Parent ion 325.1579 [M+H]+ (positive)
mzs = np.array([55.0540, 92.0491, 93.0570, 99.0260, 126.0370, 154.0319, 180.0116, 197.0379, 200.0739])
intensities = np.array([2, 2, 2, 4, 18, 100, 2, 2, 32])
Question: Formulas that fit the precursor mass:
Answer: C16H24N2O3S (-0.4 ppm), C14H26FO5P (+1.3 ppm), C24H20O (-2.4 ppm), C9H24N8OS2 (-2.5 ppm), C16H22ClFN4 (-3.3 ppm); 21 CHNOPSFCl formulas within 5 ppm
Question: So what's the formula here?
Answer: C16H24N2O3S
Question: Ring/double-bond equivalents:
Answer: 6
Question: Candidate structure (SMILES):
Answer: CCOC(=O)c1c(NC(=O)NC2CCCCC2)sc(C)c1C
Question: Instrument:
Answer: Orbitrap ID-X
Question: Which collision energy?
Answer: merged NCE 15/20/60
